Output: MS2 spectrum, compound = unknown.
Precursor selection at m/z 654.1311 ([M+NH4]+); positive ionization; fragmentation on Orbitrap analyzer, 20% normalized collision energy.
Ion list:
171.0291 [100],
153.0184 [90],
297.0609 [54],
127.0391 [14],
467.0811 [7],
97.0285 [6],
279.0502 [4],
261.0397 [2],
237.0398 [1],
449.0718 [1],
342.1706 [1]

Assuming [M+NH4]+, subtracting the adduct gives 654.1311 - 18.0338 = 636.0973 Da for the neutral.
629 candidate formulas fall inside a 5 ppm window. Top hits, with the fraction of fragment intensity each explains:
C38H21O8P -0.2 ppm, 100%
C24H25FO19 -0.2 ppm, 100%
C28H28O13S2 +0.2 ppm, 100%
C27H24O18 +1.6 ppm, 100%
Tie-break: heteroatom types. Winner C27H24O18 (+1.6 ppm, RDBE 16); runner-up C38H21O8P needs more element kinds.
Explaining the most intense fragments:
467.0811 C20H19O13+, loss of C7H9NO5
297.0609 C13H13O8+, loss of C14H15NO10
171.0291 C7H7O5+, loss of C20H21NO13
153.0184 C7H5O4+, loss of C20H23NO14
127.0391 C6H7O3+, loss of C21H21NO15
Structural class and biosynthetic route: Shikimates and Phenylpropanoids > Phenolic acids (C6-C1) > Gallotannins
In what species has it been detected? Euphorbia lunulata, Euphorbia fischeriana, Euphorbia fischeri
Answer: 1,3,6-Tris-o-(3,4,5-trihydroxybenzoyl)hexopyranose; C27H24O18; O=C(OCC1OC(OC(=O)c2cc(O)c(O)c(O)c2)C(O)C(OC(=O)c2cc(O)c(O)c(O)c2)C1O)c1cc(O)c(O)c(O)c1
